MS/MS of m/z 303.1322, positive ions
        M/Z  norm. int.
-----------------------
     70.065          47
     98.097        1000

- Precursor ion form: [M+H]+
- What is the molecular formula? C14H17F3N2O2
- Best-matching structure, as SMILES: O=C(CN1CCCCC1)Nc1ccc(OC(F)(F)F)cc1
- Instrument: Bruker timsTOF Pro 2
- Energy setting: 40 eV
- Collision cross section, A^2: 170.4
